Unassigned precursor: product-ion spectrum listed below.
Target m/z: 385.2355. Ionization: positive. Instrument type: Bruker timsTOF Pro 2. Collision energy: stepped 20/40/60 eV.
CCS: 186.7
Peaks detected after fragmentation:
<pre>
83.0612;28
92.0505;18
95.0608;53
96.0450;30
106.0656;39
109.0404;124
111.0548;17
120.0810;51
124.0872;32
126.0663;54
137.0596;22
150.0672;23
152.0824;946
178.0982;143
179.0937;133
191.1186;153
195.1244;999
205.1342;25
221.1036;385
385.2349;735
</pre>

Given [M+H]+, one obtains M = 385.2355 - 1.0073 = 384.2282 Da.
Accurate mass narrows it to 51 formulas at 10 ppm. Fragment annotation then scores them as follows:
C17H29FN6O3 -0.8 ppm, 100%
C20H28N6O2 +2.2 ppm, 100%
C15H29ClN10 +4.4 ppm, 100%
C19H32N2O6 +5.7 ppm, 100%
In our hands C20H28N6O2 and C15H29ClN10 covered the product ions equally; we went with C20H28N6O2 (+2.2 ppm, RDBE 10).
Reading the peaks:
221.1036 C10H13N4O2+, loss of C10H16N2
195.1244 C9H15N4O+, loss of C11H14N2O
191.1186 C11H15N2O+, loss of C9H14N4O
178.0982 C9H12N3O+, loss of C11H17N3O
152.0824 C7H10N3O+, loss of C13H19N3O
Assign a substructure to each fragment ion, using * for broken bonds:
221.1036 *C(=O)N1CCN(c2nccc(OC)n2)CC1
195.1244 *N1CCN(c2nccc(OC)n2)CC1
191.1186 *C(=O)NCC(c1cccnc1)C(C)C
178.0982 *CCN(CC*)c1nccc(OC)n1
Taken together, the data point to COc1ccnc(N2CCN(C(=O)NCC(c3cccnc3)C(C)C)CC2)n1 (C20H28N6O2).
